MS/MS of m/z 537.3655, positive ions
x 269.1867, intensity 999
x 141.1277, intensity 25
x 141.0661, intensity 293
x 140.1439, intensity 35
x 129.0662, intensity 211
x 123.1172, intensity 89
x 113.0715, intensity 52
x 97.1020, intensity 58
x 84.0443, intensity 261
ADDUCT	[2M+H]+
FORMULA	C14H24N2O3
FRAGMENTS	269.1867 C14H25N2O3+; 141.0661 C6H9N2O2+; 140.1439 C9H18N+; 129.0662 C5H9N2O2+; 123.1172 C9H15+; 113.0715 C5H9N2O+; 97.1020 C7H13+; 84.0443 C4H6NO+
SMILES	CC(C)(C)C1OCCC1CNC(=O)C1CCC(=O)N1
INSTRUMENT	Bruker timsTOF Pro 2
COLLISION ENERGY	stepped 20/40/60 eV
CCS	226.8
